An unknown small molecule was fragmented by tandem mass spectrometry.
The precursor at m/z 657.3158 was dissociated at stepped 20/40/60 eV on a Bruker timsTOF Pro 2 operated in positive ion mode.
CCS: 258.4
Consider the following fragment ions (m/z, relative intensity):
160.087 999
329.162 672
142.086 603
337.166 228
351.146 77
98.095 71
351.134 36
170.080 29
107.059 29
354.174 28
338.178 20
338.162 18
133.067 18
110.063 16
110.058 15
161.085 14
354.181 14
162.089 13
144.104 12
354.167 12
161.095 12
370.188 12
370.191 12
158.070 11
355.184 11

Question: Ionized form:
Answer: [2M+H]+
Question: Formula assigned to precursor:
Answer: C34H41N8O6+
Question: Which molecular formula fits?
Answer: C17H20N4O3
Question: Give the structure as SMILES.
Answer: COC(=O)NC1(C(=O)Nc2ccc(-c3cc[nH]n3)cc2)CCCC1
Question: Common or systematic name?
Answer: methyl N-(1-{[4-(1H-pyrazol-3-yl)phenyl]carbamoyl}cyclopentyl)carbamate
